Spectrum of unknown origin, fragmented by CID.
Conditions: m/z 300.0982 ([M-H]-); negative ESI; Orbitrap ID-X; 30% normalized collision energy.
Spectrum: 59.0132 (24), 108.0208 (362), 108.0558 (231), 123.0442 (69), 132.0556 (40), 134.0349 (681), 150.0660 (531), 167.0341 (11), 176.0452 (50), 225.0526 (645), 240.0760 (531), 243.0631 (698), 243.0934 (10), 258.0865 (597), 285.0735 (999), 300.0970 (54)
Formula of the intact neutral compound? C15H15N3O4. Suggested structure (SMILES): C(N)(=O)c1cc(OC)ccc1Oc1ncccc1NC(C)=O.
